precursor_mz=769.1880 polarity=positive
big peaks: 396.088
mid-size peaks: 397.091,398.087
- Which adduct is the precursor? [2M+Na]+
- Empirical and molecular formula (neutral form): C19H19NO5S
- Annotated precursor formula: C38H38N2NaO10S2+
- Write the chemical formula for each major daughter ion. 396.088 C19H19NNaO5S+
- Instrument: Bruker timsTOF Pro 2
- Collision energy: stepped 20/40/60 eV
- Collision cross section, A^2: 273.0
